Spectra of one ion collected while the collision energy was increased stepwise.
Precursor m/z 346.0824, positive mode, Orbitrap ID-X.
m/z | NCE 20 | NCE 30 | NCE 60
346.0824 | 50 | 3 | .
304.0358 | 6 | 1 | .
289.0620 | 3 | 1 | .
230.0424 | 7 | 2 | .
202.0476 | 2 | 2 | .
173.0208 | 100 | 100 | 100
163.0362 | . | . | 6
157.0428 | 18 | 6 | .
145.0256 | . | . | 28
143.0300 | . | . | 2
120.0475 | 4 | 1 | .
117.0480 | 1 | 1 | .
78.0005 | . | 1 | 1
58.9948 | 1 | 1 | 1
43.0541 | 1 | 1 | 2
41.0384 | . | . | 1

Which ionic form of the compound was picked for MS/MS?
[M+H]+
Best-fit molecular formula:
C14H14F3N3O2S
Q: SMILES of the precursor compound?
CCCSc1nnc(CNC(=O)c2cccc(C(F)(F)F)c2)o1
